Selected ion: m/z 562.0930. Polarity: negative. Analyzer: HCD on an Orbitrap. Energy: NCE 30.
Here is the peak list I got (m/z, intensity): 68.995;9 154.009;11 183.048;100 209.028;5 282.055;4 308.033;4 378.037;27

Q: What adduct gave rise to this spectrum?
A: [M-H]-
Q: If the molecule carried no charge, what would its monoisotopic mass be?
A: 563.1001
Q: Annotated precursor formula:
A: C25H19F7NO4S-
Q: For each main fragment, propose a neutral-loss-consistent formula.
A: 308.033 C15H6F4NO2-, 282.055 C14H8F4NO-, 209.028 C10H9O3S-, 183.048 C9H11O2S-, 68.995 CF3-
Q: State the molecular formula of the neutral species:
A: C25H20F7NO4S
Q: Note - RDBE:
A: 13
Q: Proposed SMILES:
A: CCS(=O)(=O)c1ccc(CC(=O)Nc2ccc(-c3ccc(C(O)(C(F)(F)F)C(F)(F)F)cc3F)cc2)cc1
